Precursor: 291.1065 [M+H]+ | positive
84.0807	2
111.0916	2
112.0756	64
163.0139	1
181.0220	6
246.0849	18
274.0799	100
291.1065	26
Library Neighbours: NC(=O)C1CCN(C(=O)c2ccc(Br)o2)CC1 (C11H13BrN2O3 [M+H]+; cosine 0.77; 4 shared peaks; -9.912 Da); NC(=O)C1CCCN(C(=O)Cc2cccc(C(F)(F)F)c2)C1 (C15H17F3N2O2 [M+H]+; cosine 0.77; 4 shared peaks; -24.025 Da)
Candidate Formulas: C11H13F3N4O2 (+0.6 ppm), C13H19FO4S (+1.4 ppm), C14H15FN4S (-3.2 ppm), C6H14ClF3N8 (+3.5 ppm); 19 CHNOPSFCl formulas within 5 ppm
Formula: C11H13F3N4O2
Fragments: 274.0799 C11H11F3N3O2+; 246.0849 C10H11F3N3O+; 112.0756 C6H10NO+
Neutral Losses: H3N (ammonia) to 274.0799; CH3NO (formamide (or NH3 + CO)) to 246.0849
Smiles: NC(=O)C1CCCN(C(=O)c2cc(C(F)(F)F)[nH]n2)C1
Name: 1-[3-(trifluoromethyl)-1H-pyrazole-5-carbonyl]piperidine-3-carboxamide
Instrument: Orbitrap ID-X
Collision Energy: 20% (normalized)
